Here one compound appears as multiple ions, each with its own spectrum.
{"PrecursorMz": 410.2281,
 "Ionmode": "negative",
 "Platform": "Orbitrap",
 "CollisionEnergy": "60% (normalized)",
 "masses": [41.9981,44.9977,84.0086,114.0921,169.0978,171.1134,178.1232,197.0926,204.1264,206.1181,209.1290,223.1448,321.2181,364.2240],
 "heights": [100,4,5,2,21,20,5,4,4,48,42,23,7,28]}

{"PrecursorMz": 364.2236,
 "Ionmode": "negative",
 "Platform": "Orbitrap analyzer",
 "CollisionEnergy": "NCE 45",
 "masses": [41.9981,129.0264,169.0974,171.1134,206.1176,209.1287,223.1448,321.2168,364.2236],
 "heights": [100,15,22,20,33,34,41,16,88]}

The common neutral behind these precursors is 365.2299 from 410.2281 as [M+HCOO]-; 365.2309 from 364.2236 as [M-H]-.
Molecular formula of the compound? C19H31N3O4. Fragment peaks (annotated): from the [M+HCOO]- precursor, 364.2240 C19H30N3O4-, 223.1448 C12H19N2O2-, 209.1290 C11H17N2O2-, 206.1181 C12H16NO2-, 41.9981 CNO-. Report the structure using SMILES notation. CC1CC(C)(C)CC2(C1)NC(=O)N(CC(=O)NC(C)(CO)C1CC1)C2=O.
